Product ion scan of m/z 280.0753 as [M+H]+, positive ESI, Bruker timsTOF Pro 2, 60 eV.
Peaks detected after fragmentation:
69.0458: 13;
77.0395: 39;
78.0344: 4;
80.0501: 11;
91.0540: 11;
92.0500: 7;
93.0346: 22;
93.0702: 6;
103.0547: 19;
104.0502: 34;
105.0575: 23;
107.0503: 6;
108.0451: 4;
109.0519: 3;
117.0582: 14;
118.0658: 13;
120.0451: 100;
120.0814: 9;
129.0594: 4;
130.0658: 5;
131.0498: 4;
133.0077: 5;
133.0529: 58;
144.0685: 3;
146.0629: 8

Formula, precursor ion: C12H14N3O3S+
Main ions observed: 133.0529 C8H7NO+; 120.0451 C7H6NO+; 77.0395 C6H5+
Provide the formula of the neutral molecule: C12H13N3O3S
Structure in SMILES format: CC1CN(S(=O)(=O)c2cn[nH]c2)c2ccccc2O1
